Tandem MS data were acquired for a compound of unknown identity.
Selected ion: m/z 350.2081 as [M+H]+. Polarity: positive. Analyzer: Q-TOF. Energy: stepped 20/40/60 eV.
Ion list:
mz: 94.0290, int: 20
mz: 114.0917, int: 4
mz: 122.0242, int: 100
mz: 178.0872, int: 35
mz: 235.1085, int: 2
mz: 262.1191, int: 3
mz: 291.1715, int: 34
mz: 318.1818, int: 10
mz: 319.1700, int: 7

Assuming [M+H]+, what neutral mass results? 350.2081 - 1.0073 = 349.2008 Da.
Taking C18H27N3O4 from the 29 candidates at 10 ppm (+1.9 ppm error, RDBE 7).
What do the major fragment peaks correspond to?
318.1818 C17H24N3O3+, loss of methanol (CH4O)
291.1715 C16H23N2O3+, loss of C2H5NO
178.0872 C10H12NO2+, loss of C8H16N2O2
122.0242 C6H4NO2+, loss of C12H24N2O2
114.0917 C6H12NO+, loss of C12H16N2O3
94.0290 C5H4NO+, loss of C13H24N2O3
Likely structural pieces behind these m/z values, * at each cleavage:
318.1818 *CC1(C(=O)NC)CCCN1C(=O)c1cccnc1OCC(C)C
291.1715 *C1(COC)CCCN1C(=O)c1cccnc1OCC(C)C
178.0872 *C(=O)c1cccnc1OCC(C)C
122.0242 *Oc1ncccc1C(*)=O
Matched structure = 2-(methoxymethyl)-N-methyl-1-[2-(2-methylpropoxy)pyridine-3-carbonyl]pyrrolidine-2-carboxamide, C18H27N3O4, CNC(=O)C1(COC)CCCN1C(=O)c1cccnc1OCC(C)C
